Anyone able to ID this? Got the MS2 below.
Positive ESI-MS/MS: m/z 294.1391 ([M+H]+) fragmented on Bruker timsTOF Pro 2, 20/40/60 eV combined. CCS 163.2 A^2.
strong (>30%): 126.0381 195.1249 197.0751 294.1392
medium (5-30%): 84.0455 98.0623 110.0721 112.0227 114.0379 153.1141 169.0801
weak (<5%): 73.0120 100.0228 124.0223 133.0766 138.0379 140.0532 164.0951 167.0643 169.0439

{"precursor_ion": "C13H20N5OS+", "formula": "C13H19N5OS", "smiles": "c1(CN2CCOC(c3nc(C)cs3)C2)nnc(C)n1C"}
